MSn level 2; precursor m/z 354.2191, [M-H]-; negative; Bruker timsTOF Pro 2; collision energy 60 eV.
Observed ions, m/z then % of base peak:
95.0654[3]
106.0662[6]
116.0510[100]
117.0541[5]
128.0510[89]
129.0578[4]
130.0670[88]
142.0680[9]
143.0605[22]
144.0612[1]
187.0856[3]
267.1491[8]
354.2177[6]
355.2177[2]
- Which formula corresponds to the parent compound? C21H29N3O2
- In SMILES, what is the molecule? O=C(Cc1c[nH]c2ccccc12)NCC1(N2CCOCC2)CCCCC1
